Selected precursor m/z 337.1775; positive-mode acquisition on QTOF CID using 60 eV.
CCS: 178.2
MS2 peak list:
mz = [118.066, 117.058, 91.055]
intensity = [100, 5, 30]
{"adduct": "[M+H]+", "neutral_mass": "336.1699", "formula": "C18H20N6O", "fragments": "118.066 C8H8N+; 117.058 C8H7N+; 91.055 C7H7+", "diagnostic_ions": "91.055 = benzyl/tropylium", "smiles": "O=C(Cc1ccccc1NCc1nnnn1-c1ccccc1)N(C)C"}
